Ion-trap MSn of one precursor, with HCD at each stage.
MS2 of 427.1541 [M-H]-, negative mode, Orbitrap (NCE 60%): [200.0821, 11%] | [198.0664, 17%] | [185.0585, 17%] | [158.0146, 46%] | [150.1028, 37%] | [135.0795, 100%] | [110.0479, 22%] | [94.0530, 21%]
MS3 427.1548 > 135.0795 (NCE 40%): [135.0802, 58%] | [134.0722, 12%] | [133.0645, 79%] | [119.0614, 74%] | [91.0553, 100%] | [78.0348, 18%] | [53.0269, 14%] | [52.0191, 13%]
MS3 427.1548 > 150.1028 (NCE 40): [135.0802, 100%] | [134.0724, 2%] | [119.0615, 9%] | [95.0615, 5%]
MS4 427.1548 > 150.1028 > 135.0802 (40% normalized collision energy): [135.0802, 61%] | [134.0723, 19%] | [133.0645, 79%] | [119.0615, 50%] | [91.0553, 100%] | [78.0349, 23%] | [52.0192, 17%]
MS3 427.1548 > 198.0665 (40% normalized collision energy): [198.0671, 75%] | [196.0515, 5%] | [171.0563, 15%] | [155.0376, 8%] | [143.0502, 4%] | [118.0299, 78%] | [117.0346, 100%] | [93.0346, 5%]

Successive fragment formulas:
C20H23N6O3S- -(C13H14N3O3S)-> C7H9N3-
FORMULA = C20H24N6O3S
SMILES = c1(N2CC(N(C)S(=O)(=O)c3c(C)n[nH]c3C)C2)ccc(-c2ccccc2OC)nn1
